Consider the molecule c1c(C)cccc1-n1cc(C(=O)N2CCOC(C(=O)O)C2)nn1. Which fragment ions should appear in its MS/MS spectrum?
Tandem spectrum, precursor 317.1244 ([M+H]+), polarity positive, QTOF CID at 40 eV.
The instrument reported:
-----
	160.0761/100
	158.0603/70
	130.0655/36
	91.0545/28
	176.0708/24
	118.0653/18
	131.0739/18
	143.0734/17
	146.0972/13
	117.0574/12
	132.0810/12
	144.0807/11
	120.0812/10
	86.0604/9
	103.0547/8
	174.0920/6
-----
